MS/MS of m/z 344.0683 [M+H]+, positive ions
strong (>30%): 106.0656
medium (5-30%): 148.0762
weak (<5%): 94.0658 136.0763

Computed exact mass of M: 343.0602
Formulas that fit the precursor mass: C10H18ClN3O6S (+1.6 ppm), C14H12F3N3O2S (+2.3 ppm), C11H16ClF6NS (+4.1 ppm), C9H15F2N5O3S2 (+7.5 ppm), C11H8F3N7O3 (-8.9 ppm); 102 CHNOPSFCl formulas within 10 ppm
Best-fit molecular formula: C14H12F3N3O2S
Which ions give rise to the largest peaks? 148.0762 C9H10NO+; 106.0656 C7H8N+
Putative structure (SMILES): FC(F)(F)c1ncsc1C(=O)NCc1ccc(NC(C)=O)cc1
State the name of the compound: N-[(4-acetamidophenyl)methyl]-4-(trifluoromethyl)-1,3-thiazole-5-carboxamide
Instrument: Bruker timsTOF Pro 2
Which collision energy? 40 eV
Collision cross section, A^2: 175.5
